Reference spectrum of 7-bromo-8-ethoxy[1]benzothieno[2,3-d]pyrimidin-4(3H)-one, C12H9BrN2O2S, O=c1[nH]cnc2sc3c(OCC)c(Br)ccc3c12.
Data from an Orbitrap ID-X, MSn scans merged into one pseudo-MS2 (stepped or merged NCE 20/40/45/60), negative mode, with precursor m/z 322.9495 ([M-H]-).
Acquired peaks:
LARGE (>30%): 78.919 186.997 214.992 293.910 322.949
MEDIUM (5-30%): 131.991 159.002 185.989 188.005 216.000 265.915
SMALL (<5%): 56.980
